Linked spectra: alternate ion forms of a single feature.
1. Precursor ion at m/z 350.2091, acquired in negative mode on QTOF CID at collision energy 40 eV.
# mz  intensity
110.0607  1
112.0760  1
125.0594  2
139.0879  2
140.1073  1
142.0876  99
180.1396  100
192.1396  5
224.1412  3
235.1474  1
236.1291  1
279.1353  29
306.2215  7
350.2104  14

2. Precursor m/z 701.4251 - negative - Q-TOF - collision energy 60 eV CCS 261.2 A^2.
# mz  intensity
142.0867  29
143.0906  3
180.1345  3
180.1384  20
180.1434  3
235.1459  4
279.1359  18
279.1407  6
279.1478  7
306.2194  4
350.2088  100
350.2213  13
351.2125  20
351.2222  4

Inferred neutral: 351.2164 from 350.2091 as [M-H]-; 351.2162 from 701.4251 as [2M-H]-
Q: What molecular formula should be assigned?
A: C18H29N3O4
Q: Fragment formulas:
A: from the [M-H]- precursor, 306.2215 C17H28N3O2-; 279.1353 C14H19N2O4-; 192.1396 C12H18NO-; 180.1396 C11H18NO-; 142.0876 C7H12NO2-
Q: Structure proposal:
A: O=C(NC1(C(=O)O)CCCCC1)C1CCCN(C(=O)N2CCCC2)C1
Q: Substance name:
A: 1-[1-(pyrrolidine-1-carbonyl)piperidine-3-amido]cyclohexane-1-carboxylic acid
